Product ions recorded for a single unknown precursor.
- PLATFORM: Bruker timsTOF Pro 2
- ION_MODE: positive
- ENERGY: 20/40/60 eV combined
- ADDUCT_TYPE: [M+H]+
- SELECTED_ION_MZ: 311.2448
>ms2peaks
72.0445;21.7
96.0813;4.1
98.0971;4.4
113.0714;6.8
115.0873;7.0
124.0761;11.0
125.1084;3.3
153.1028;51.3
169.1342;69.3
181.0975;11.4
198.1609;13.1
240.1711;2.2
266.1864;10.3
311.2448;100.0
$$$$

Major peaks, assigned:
266.1864 C14H24N3O2+, 198.1609 C10H20N3O+, 181.0975 C9H13N2O2+, 169.1342 C9H17N2O+, 153.1028 C8H13N2O+, 124.0761 C7H10NO+, 115.0873 C5H11N2O+, 72.0445 C3H6NO+
Which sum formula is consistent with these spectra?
C16H30N4O2
Any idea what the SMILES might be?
CN(C)C(=O)N1CCN(CC(=O)N2CCCCC2)C(C)(C)C1
